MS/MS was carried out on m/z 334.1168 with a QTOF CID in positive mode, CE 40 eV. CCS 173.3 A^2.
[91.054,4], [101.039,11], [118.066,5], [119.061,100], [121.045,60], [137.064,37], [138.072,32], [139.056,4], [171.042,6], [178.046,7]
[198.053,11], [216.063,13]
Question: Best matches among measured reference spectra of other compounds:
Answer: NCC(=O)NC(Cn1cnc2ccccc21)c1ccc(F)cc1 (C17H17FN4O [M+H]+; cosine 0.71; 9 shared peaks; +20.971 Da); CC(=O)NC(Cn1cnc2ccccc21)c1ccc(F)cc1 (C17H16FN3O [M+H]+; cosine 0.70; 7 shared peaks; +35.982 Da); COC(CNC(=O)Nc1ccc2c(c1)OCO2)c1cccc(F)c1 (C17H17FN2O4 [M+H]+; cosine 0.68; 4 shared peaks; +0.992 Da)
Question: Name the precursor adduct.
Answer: [M+H]+
Question: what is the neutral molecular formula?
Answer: C17H14F3N3O
Question: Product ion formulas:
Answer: 216.063 C10H9F3NO+; 198.053 C10H7F3N+; 178.046 C10H6F2N+; 138.072 C8H9FN+; 137.064 C8H8FN+; 121.045 C8H6F+; 119.061 C7H7N2+; 101.039 C8H5+
Question: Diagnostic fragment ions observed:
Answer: 91.054 = benzyl/tropylium
Question: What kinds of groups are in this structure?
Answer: amide; benzene ring; imidazole; aryl fluoride
Question: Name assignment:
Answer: N-[2-(1H-1,3-benzodiazol-1-yl)-1-(4-fluorophenyl)ethyl]-2,2-difluoroacetamide
Question: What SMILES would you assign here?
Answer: O=C(NC(Cn1cnc2ccccc21)c1ccc(F)cc1)C(F)F
